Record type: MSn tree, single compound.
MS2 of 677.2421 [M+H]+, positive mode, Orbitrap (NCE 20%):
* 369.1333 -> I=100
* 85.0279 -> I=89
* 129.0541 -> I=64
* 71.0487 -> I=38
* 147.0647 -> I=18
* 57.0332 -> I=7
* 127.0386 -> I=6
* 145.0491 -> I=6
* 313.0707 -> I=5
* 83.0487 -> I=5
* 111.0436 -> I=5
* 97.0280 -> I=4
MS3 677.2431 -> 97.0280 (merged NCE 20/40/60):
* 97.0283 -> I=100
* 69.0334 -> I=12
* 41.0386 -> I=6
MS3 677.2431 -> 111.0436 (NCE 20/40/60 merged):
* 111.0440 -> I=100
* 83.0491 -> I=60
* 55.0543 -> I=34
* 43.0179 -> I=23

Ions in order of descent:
C33H41O15+ -(C28H36O13)-> C5H5O2+
C33H41O15+ -(C27H34O13)-> C6H7O2+
Which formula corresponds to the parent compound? C33H40O15
Chemical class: Flavonoids / Flavonoid glycosides
Can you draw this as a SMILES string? c1(=O)c(OC2OC(C)C(O)C(O)C2OC2OC(CO)C(O)C(O)C2O)c(-c2ccc(OC)cc2)oc2c(CC=C(C)C)c(O)cc(O)c12
Title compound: Sagittatoside A
